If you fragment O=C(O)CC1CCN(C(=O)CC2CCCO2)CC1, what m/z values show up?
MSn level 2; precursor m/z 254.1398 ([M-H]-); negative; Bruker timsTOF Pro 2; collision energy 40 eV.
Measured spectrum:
81.0347 ... 19 | 96.0460 ... 6 | 97.0662 ... 5 | 124.0766 ... 27 | 128.0713 ... 21 | 140.1110 ... 4
142.0875 ... 100 | 152.1080 ... 9 | 180.1392 ... 31 | 182.1189 ... 27 | 192.1392 ... 5 | 210.1492 ... 8
CCS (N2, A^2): 170.7
